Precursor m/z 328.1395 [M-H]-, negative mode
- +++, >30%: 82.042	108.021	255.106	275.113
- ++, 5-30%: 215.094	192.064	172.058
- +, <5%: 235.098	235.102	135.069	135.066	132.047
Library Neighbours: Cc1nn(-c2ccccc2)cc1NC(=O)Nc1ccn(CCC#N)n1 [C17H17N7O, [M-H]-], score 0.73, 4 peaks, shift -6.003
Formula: C14H18F3N5O
Fragments: 275.113 C11H14F3N4O-; 255.106 C11H13F2N4O-; 108.021 C4H2N3O-
Smiles: C1CCC(C(NC(=O)Nc2ccn(CCC#N)n2)C(F)(F)F)C1
Instrument: Bruker timsTOF Pro 2
Collision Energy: 20 eV
Ccs: 178.8
